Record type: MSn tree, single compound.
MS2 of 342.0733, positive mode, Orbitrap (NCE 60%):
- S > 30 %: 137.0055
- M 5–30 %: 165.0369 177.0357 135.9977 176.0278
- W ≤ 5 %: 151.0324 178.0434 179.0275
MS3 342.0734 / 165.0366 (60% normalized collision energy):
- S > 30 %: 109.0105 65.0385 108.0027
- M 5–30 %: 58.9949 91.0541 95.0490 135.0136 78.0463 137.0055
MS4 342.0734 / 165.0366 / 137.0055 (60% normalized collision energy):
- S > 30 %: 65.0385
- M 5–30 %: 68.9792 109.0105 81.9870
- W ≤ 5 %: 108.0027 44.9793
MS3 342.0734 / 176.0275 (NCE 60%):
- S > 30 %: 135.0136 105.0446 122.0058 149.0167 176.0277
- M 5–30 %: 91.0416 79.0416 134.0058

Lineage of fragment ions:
C17H16N3OS2+, minus C8H7N3S gives C9H9OS+, minus C2H4 gives C7H5OS+
C17H16N3OS2+, minus C9H10OS gives C8H6N3S+
ADDUCT	[M+H]+
FORMULA	C17H15N3OS2
SMILES	CCSc1ccc(C(=O)Nc2nc(-c3cccnc3)cs2)cc1
NAME	4-(ethylthio)-N-(4-(pyridin-3-yl)thiazol-2-yl)benzamide
